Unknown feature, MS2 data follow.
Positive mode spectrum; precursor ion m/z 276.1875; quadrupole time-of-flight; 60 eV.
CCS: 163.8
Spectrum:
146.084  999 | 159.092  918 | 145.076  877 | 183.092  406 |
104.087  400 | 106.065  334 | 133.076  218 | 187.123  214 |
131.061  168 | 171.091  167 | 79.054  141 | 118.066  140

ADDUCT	[M+H]+
NEUTRAL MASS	275.1798
PRECURSOR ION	C16H23FN3+
FRAGMENTS	183.092 C12H11N2+, 159.092 C10H11N2+, 146.084 C9H10N2+, 145.076 C9H9N2+, 104.087 C5H11FN+
FORMULA	C16H22FN3
GROUPS	tertiary amine, benzene ring, piperidine, imidazole
SMILES	Cc1ccc2[nH]c(C3CCCN(CCCF)C3)nc2c1
